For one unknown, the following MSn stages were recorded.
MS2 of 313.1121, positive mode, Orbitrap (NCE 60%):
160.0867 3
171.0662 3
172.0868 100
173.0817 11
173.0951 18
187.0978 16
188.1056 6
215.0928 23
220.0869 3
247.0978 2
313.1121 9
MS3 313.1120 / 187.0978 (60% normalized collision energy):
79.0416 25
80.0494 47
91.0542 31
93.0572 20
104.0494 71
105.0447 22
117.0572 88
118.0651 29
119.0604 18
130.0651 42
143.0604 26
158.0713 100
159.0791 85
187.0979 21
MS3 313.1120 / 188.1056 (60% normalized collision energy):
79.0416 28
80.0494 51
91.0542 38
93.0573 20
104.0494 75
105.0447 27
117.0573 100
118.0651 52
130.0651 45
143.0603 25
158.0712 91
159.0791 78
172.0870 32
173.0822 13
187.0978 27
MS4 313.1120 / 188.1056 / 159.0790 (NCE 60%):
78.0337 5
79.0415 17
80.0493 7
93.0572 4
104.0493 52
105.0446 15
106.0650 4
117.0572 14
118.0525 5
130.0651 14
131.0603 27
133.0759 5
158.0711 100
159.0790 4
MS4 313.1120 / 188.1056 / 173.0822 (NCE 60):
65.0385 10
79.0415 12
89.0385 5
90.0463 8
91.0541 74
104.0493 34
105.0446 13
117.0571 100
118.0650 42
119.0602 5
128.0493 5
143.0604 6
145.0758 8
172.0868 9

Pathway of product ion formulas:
C16H17N4OS+, minus C6H6OS gives C10H11N4+
C16H17N4OS+, minus C6H5OS gives C10H12N4+, minus CH3N gives C9H9N3+
C16H17N4OS+, minus C6H5OS gives C10H12N4+, minus CH3 gives C9H9N4+
ADDUCT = [M+H]+
FORMULA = C16H16N4OS
SMILES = Cn1nc(-c2ccncc2)cc1CNC(=O)Cc1cccs1
